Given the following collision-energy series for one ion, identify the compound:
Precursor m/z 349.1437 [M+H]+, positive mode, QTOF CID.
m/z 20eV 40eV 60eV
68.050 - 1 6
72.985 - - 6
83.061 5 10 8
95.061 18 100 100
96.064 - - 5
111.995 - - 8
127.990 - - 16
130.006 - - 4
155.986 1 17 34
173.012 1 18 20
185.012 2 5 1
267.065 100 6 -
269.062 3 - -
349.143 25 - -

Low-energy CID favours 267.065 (C11H12ClN4O2+), whereas high-energy CID favours 95.061 (C5H7N2+).
fragments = 267.065 C11H12ClN4O2+, 173.012 C6H6ClN2O2+, 155.986 C6H3ClNO2+, 127.990 C5H3ClNO+, 95.061 C5H7N2+, 83.061 C4H7N2+
formula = C17H21ClN4O2
smiles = Cc1[nH]ncc1CNC(=O)c1cnc(OC2CCCCC2)c(Cl)c1
name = 5-chloro-6-(cyclohexyloxy)-N-[(3-methyl-1H-pyrazol-4-yl)methyl]pyridine-3-carboxamide
